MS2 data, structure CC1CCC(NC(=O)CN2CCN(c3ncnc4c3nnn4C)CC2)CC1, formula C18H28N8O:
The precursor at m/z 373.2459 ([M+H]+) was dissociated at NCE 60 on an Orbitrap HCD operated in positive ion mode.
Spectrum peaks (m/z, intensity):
# ProductMz, Relative, ion
56.049, 0.19, C3H6N+
80.049, 0.12, C5H6N+
82.065, 0.39, C5H8N+
107.060, 0.14, C6H7N2+
122.071, 0.17, C6H8N3+
134.058, 0.69, 
148.086, 0.11, C8H10N3+
149.082, 0.47, 
160.074, 0.42, 
175.098, 0.15, 
177.088, 0.59, C7H9N6+
203.104, 1.00, C9H11N6+
